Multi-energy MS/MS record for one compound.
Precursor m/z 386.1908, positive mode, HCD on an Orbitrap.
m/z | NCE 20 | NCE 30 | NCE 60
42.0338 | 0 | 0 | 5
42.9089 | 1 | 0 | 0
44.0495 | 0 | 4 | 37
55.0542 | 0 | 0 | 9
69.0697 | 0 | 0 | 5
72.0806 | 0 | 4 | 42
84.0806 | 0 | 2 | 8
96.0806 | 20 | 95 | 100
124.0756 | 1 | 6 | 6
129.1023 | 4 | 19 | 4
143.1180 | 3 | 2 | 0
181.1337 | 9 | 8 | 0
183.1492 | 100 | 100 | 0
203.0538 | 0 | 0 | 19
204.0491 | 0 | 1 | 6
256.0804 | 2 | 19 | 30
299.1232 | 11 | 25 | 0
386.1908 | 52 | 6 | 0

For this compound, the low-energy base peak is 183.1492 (C10H19N2O+) and the high-energy base peak is 96.0806 (C6H10N+).
{"adduct": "[M+H]+", "fragments": "299.1232 C12H14F3N6+, 256.0804 C10H9F3N5+, 183.1492 C10H19N2O+, 129.1023 C6H13N2O+, 96.0806 C6H10N+, 72.0806 C4H10N+, 44.0495 C2H6N+", "formula": "C16H22F3N7O", "smiles": "CCCNC(=O)CN1CCC(Nc2cc(C(F)(F)F)nc3ncnn23)CC1"}
